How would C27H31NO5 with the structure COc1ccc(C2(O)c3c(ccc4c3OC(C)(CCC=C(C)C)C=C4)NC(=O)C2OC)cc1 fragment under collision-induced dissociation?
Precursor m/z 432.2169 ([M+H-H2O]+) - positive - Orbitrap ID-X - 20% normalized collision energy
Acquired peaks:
strong (>30%): 432.2172 [C27H30NO4+]
medium (5-30%): 400.1913 [C26H26NO3+] 350.1385 [C21H20NO4+] 344.1282 [C22H18NO3+] 338.1390 [C20H20NO4+] 310.1077 [C18H16NO4+] 306.1127 [C19H16NO3+] 296.0920 [C17H14NO4+] 135.1168 [C10H15+] 135.0440 [C8H7O2+] 109.1010 [C8H13+] 81.0697 [C6H9+]
